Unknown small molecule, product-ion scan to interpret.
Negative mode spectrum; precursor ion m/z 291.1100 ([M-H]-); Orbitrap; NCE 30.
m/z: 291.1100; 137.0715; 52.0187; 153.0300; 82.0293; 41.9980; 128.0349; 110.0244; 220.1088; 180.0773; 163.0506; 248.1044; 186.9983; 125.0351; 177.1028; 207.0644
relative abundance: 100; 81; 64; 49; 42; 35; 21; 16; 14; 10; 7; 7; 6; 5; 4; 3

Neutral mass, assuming [M-H]-: 291.1100 + 1.0073 = 292.1173 Da.
Only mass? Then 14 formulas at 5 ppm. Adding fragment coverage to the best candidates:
C13H16N4O4 +0.4 ppm, 98%
C8H17ClN8O2 +3.3 ppm, 85%
C10H17FN4O5 -3.5 ppm, 95%
Best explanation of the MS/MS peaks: C13H16N4O4 (+0.4 ppm, RDBE 8).
So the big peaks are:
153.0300 C6H5N2O3-, loss of C7H10N2O
137.0715 C7H9N2O-, loss of C6H6N2O3
82.0293 C4H4NO-, loss of C9H11N3O3
52.0187 C3H2N-, loss of C10H13N3O4
41.9980 CNO-, loss of C12H15N3O3; cyanate
Suggested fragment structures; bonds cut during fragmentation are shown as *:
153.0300 *C(=O)NC1CCC(=O)NC1=O
137.0715 *c1ccc(=O)n(CCC)n1
Taken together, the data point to CCCn1nc(C(=O)NC2CCC(=O)NC2=O)ccc1=O (C13H16N4O4).
